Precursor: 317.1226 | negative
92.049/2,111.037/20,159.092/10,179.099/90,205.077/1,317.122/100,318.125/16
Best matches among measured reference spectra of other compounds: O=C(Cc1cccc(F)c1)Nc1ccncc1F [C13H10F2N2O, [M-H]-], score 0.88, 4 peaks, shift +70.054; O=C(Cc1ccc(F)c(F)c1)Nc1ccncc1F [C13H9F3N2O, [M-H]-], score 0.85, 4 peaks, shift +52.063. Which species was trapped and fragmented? [M-H]-. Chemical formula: C16H16F2N4O. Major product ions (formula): 179.099 C10H12FN2-; 159.092 C10H11N2-; 111.037 C5H4FN2-. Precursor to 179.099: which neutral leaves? C6H3FN2O. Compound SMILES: c1(NC(=O)N2CCN(c3ccccc3F)CC2)ccncc1F. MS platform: Bruker timsTOF Pro 2. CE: 20/40/60 eV combined. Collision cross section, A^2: 176.5.
